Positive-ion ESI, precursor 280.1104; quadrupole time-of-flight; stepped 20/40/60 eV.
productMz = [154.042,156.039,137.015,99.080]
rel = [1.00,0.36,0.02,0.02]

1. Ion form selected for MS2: [M+H-NH3]+
2. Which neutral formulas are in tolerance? C15H21ClN2O2 (+1.7 ppm), C13H17FN4O3 (+4.1 ppm), C14H26Cl2O2 (-4.4 ppm), C9H16N10S (+5.6 ppm); 29 CHNOPSFCl formulas within 10 ppm
3. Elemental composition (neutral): C15H21ClN2O2
4. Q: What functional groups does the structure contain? amide, benzene ring, aryl chloride
5. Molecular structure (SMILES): NC(=O)C(C)(NC(=O)CC(C)(C)C)c1cccc(Cl)c1
